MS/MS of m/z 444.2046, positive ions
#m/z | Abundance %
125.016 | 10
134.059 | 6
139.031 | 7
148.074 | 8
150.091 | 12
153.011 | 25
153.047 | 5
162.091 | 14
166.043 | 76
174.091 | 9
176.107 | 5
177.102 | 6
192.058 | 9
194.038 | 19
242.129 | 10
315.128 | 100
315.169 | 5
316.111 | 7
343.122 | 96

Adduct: [M+H]+. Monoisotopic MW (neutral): 443.1991. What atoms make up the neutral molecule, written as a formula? C22H29N5O3S. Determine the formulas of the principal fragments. 343.122 C17H19N4O2S+, 194.038 C8H8N3OS+, 166.043 C7H8N3S+, 162.091 C10H12NO+, 153.011 C6H5N2OS+. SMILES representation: COc1cccc(N2CCN(c3cc(SCC(=O)NCC4CCCO4)ncn3)CC2)c1. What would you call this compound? 2-({6-[4-(3-METHOXYPHENYL)PIPERAZIN-1-YL]PYRIMIDIN-4-YL}SULFANYL)-N-[(OXOLAN-2-YL)METHYL]ACETAMIDE. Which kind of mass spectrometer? Orbitrap ID-X. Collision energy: 60% (normalized).
